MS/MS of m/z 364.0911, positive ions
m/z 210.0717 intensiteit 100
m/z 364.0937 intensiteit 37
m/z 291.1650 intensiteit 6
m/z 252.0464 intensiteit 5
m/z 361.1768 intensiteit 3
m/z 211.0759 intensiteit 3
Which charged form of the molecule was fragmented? [M+Na]+. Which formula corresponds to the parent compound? C12H18F3N3O3S. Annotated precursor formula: C12H18F3N3NaO3S+. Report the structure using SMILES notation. Cc1nc(NC(=O)N(CCC(F)(F)F)CC(O)CO)sc1C. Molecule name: 3-[(2S)-2,3-dihydroxypropyl]-1-(4,5-dimethyl-1,3-thiazol-2-yl)-3-(3,3,3-trifluoropropyl)urea. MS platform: Bruker timsTOF Pro 2. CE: 20 eV. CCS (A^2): 180.9.
